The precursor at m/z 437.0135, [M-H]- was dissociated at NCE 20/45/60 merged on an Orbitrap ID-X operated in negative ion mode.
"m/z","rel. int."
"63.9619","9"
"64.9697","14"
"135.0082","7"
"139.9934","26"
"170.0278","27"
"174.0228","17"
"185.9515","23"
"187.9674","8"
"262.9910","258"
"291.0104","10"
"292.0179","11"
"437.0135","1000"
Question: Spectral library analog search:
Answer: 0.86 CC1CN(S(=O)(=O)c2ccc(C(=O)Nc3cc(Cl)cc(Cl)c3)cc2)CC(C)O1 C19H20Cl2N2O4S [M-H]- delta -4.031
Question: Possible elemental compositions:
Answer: C19H16Cl2N2O4S (0.0 ppm), C13H8ClF5N8S (+1.5 ppm), C17H21Cl2O5PS (-3.8 ppm); 189 CHNOPSFCl formulas within 5 ppm
Question: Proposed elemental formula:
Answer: C19H16Cl2N2O4S
Question: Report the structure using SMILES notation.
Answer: CN(Cc1ccco1)S(=O)(=O)c1ccc(C(=O)Nc2cc(Cl)ccc2Cl)cc1
